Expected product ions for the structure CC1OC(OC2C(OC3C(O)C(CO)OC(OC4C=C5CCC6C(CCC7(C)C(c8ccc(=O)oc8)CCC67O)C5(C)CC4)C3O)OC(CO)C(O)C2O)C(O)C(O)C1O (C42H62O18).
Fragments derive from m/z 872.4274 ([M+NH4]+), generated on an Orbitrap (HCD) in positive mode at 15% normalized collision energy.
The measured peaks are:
high (>30%):
367.2268
mid (5-30%):
129.0543, 203.1794, 237.0762, 273.0968, 309.1182, 325.1134, 349.2170
